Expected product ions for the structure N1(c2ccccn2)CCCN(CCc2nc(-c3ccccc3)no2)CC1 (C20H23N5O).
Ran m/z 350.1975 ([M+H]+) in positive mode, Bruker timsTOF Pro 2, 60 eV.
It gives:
+++ [30-100%]	147.092 [C9H11N2+]
++ [5-30%]	78.035 [C5H4N+]; 107.061 [C6H7N2+]; 119.062 [C7H7N2+]; 121.077 [C7H9N2+]; 132.069 [C8H8N2+]; 135.093 [C8H11N2+]; 145.077 [C9H9N2+]
